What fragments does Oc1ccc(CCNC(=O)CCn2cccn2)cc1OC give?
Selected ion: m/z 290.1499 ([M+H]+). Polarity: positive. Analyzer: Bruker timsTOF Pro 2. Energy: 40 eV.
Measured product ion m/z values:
151.0759 100 "C9H11O2+"; 136.0521 11 "C6H6N3O+"; 123.0557 13 "C6H7N2O+"; 119.0496 44 "C8H7O+"
95.0495 7 "C6H7O+"; 91.0545 42 "C7H7+"; 69.0452 11 "C3H5N2+"
Ion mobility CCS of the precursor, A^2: 162.5
